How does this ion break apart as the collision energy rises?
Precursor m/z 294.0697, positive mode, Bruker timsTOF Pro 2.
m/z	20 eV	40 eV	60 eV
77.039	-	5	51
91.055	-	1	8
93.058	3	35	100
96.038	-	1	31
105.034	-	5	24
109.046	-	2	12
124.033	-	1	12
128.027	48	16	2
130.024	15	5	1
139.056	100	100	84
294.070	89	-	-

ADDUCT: [M+H]+
FORMULA: C15H13ClFNO2
SMILES: COc1ccc(CC(=O)Nc2cccc(Cl)c2)cc1F
